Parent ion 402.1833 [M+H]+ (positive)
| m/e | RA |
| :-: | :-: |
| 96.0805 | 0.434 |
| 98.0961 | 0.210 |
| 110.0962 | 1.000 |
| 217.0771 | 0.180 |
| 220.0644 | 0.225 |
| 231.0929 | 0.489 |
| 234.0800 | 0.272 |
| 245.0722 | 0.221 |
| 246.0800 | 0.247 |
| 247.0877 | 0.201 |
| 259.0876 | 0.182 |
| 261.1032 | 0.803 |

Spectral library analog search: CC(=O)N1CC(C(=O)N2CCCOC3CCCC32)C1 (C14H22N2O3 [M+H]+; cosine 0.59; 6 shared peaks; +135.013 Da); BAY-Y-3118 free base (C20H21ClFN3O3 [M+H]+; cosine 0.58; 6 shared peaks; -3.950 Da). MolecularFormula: C21H24FN3O4. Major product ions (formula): 261.1032 C14H14FN2O2+, 234.0800 C12H11FN2O2+, 231.0929 C13H12FN2O+, 110.0962 C7H12N+, 96.0805 C6H10N+. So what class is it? Quinoline carboxylic acids. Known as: Moxifloxacin. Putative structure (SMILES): COc1c(N2CC3CCCNC3C2)c(F)cc2c(=O)c(C(=O)O)cn(C3CC3)c12. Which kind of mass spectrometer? Orbitrap ID-X. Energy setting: NCE 45.
